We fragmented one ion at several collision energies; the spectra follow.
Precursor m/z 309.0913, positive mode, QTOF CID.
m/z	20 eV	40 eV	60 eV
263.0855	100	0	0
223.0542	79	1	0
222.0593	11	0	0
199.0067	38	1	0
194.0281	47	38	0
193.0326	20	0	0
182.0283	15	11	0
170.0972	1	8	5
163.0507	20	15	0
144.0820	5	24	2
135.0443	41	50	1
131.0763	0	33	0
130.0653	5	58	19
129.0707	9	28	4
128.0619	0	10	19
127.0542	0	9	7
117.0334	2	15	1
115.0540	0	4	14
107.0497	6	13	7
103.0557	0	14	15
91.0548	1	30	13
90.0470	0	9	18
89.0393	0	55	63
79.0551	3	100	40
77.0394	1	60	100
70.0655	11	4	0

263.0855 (C13H15N2O2S+) is most intense at low collision energy but is overtaken by 77.0394 (C6H5+) at high collision energy.
ADDUCT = [M+H]+
FRAGMENTS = 263.0855 C13H15N2O2S+, 223.0542 C10H11N2O2S+, 222.0593 C11H12NO2S+, 199.0067 C8H7O4S+, 194.0281 C9H8NO2S+, 193.0326 C10H9O2S+, 182.0283 C8H8NO2S+, 135.0443 C8H7O2+
FORMULA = C14H16N2O4S
SMILES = C=CCN(CCC#N)S(=O)(=O)c1cccc(CC(=O)O)c1
